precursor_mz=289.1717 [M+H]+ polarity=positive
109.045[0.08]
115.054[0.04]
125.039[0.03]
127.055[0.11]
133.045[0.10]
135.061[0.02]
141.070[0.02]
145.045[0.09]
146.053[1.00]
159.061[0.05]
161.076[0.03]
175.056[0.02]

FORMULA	C17H21FN2O
FRAGMENTS	146.053 C10H7F+; 133.045 C9H6F+; 127.055 C10H7+
DIAGNOSTIC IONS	109.045 = fluorobenzyl
SMILES	O=C(NCCC1CC1)N1CC=C(c2ccccc2F)CC1
INSTRUMENT	Bruker timsTOF Pro 2
COLLISION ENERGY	60 eV
CCS	171.3
